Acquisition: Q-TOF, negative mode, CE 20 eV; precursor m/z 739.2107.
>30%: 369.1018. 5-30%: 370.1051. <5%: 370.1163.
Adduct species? [2M-H]-. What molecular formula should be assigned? C20H19ClN2O3. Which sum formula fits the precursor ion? C40H37Cl2N4O6-.
